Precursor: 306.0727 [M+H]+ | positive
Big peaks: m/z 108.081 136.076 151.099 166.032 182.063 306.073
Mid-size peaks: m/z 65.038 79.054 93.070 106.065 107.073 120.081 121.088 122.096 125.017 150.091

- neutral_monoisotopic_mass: 305.0657
- Neutral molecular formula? C14H15N3OS2
- Product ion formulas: 182.063 C9H12NOS+, 151.099 C9H13NO+, 136.076 C8H10NO+
- What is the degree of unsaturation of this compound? 9
- Compound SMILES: COc1c(C)cnc(CSc2nc3sccc3[nH]2)c1C
- Which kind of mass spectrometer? Orbitrap ID-X, MSn scans merged into one pseudo-MS2
- Which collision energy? merged NCE 20/30/40/60
